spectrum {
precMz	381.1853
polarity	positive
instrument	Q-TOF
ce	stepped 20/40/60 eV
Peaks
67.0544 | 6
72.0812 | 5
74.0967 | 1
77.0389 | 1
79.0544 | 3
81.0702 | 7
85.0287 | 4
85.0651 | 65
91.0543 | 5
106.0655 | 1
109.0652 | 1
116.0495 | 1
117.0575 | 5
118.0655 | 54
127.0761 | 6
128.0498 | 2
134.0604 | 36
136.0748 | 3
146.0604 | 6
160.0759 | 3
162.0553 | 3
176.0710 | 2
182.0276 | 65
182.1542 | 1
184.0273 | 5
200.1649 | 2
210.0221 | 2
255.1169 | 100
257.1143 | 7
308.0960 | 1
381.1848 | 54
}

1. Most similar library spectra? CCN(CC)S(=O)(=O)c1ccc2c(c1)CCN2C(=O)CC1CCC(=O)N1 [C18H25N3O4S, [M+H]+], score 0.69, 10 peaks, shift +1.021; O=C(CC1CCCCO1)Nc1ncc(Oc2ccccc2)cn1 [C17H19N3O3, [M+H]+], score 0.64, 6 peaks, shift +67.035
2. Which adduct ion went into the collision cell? [M+H]+
3. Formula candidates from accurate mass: C19H28N2O4S (+2.7 ppm), C11H24N8O7 (+3.2 ppm), C14H26F2N6O2S (-6.8 ppm); 78 CHNOPSFCl formulas within 10 ppm
4. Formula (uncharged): C19H28N2O4S
5. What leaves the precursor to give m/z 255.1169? C7H10O2
6. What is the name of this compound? N,N-diethyl-1-[2-(oxan-2-yl)acetyl]-2,3-dihydro-1H-indole-5-sulfonamide
7. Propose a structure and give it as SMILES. CCN(CC)S(=O)(=O)c1ccc2c(c1)CCN2C(=O)CC1CCCCO1
